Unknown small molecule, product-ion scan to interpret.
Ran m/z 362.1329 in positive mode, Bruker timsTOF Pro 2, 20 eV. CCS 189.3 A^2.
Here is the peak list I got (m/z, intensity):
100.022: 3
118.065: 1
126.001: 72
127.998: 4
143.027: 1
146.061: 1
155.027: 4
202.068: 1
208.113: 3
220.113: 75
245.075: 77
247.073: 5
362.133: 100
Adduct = [M+H]+
Formula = C21H19N3OS
Name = N-[2-(1H-indol-3-yl)-2-phenylethyl]-4-methyl-1,3-thiazole-5-carboxamide
Smiles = Cc1ncsc1C(=O)NCC(c1ccccc1)c1c[nH]c2ccccc12
